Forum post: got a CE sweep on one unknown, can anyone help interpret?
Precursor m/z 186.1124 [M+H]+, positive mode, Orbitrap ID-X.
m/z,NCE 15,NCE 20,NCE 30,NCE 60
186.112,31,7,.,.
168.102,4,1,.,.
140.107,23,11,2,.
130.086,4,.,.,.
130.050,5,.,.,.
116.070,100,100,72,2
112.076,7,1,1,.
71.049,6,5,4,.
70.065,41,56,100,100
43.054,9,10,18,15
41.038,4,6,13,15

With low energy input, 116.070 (C5H10NO2+) is the prominent product ion; with high energy input, 70.065 (C4H8N+) is.
FRAGMENTS	140.107 C8H14NO+, 116.070 C5H10NO2+, 70.065 C4H8N+, 43.054 C3H7+, 41.038 C3H5+
FORMULA	C9H15NO3
NAME	1-(2-methylpropanoyl)pyrrolidine-2-carboxylic acid
SMILES	O=C(C(C)C)N1CCCC1C(=O)O
